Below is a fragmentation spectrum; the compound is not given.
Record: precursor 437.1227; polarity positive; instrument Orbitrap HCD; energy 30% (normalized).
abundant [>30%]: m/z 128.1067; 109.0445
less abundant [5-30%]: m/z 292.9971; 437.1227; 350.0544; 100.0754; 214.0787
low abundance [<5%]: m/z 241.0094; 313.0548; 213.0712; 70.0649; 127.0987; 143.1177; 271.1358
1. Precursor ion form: [M+H]+
2. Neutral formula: C21H26BrFN2O2
3. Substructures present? secondary amine, tertiary amine, benzene ring, morpholine, aryl fluoride, aryl bromide
4. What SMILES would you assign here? c1ccc(F)c(COc2ccc(Br)cc2CNCCCN2CCOCC2)c1
